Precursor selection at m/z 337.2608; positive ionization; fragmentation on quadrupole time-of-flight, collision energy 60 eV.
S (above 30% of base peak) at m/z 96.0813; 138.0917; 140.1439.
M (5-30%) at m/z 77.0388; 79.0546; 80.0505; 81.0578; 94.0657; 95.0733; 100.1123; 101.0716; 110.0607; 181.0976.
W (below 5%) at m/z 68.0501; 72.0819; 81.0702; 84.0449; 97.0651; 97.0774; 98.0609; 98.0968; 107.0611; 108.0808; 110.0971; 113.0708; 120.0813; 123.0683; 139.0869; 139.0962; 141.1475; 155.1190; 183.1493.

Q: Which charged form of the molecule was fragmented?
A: [M+H]+
Q: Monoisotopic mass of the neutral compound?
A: 336.2525
Q: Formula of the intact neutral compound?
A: C18H32N4O2
Q: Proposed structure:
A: Cc1noc(C)c1C(C)CNC(=O)NCC(C)N1CCC(C)CC1
Q: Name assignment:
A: 3-[2-(3,5-dimethyl-1,2-oxazol-4-yl)propyl]-1-[2-(4-methylpiperidin-1-yl)propyl]urea
